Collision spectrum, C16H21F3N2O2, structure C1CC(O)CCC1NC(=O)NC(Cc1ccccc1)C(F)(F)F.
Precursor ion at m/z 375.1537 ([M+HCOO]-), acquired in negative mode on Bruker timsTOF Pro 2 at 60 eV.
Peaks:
TALL (30-100%) at m/z 118.067 [C8H8N-]; 128.051 [C9H6N-]; 168.064 [C9H8F2N-].
MEDIUM (5-30%) at m/z 68.996 [CF3-]; 114.010; 116.050 [C8H6N-]; 190.015.
SHORT (0-5%) at m/z 101.040 [C8H5-]; 152.012.
CCS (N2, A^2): 182.6
